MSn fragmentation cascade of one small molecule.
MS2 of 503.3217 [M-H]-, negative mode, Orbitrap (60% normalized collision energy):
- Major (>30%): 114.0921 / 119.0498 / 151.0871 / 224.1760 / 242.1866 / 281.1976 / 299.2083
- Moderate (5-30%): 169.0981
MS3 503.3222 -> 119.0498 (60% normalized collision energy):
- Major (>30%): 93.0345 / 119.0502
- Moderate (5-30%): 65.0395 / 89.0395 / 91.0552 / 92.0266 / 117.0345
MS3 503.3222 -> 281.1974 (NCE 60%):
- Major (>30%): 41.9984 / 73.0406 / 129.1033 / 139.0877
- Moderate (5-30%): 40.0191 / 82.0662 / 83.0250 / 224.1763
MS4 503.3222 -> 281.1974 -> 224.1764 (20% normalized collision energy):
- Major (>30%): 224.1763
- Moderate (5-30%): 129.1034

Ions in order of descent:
C27H43N4O5- -(C19H36N4O4)-> C8H7O-
C27H43N4O5- -(C13H18O3)-> C14H25N4O2- -(C2H3NO)-> C12H22N3O-
What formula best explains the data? C27H44N4O5. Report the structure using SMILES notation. CCCCCC(=O)NC(Cc1ccc(O)cc1)C(=O)NC(C(=O)NCCCCCC(N)=O)C(C)CC. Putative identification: dihexa.
